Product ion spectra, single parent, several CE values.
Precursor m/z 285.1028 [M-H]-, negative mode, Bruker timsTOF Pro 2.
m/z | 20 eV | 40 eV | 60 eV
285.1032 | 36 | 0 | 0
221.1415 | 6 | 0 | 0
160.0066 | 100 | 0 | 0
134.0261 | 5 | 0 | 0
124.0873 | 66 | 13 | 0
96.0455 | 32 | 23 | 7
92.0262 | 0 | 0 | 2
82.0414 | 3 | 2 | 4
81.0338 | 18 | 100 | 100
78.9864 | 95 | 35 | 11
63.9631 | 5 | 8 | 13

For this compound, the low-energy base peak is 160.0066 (C5H6NO3S-) and the high-energy base peak is 81.0338 (C5H5O-).
1. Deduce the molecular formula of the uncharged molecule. C11H18N4O3S
2. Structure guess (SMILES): CC(C)n1ccc(NC(=O)NC2CCS(=O)(=O)C2)n1
